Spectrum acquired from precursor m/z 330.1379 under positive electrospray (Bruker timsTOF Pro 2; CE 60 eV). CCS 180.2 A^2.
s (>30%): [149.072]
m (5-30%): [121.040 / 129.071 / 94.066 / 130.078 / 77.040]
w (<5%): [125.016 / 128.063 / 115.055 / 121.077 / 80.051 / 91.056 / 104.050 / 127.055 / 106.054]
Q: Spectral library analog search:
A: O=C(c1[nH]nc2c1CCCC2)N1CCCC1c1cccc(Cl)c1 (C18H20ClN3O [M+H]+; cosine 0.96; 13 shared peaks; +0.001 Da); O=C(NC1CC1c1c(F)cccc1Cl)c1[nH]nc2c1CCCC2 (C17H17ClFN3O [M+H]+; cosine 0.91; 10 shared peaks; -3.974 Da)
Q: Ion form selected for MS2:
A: [M+H]+
Q: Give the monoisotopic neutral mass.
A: 329.1295
Q: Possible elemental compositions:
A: C18H20ClN3O (+3.4 ppm), C16H16FN5O2 (+5.5 ppm), C12H21F2NO7 (+6.1 ppm), C12H19N5O6 (-8.8 ppm); 42 CHNOPSFCl formulas within 10 ppm
Q: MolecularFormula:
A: C18H20ClN3O
Q: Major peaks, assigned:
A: 149.072 C8H9N2O+, 130.078 C10H10+, 129.071 C10H9+, 125.016 C7H6Cl+, 121.040 C6H5N2O+, 77.040 C6H5+
Q: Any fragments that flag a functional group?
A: 125.016 = chlorobenzyl; 91.056 = benzyl/tropylium; 77.040 = phenyl
Q: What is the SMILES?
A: O=C(c1[nH]nc2c1CCCC2)N1CCCC1c1ccc(Cl)cc1
Q: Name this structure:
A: 3-[2-(4-chlorophenyl)pyrrolidine-1-carbonyl]-4,5,6,7-tetrahydro-2H-indazole
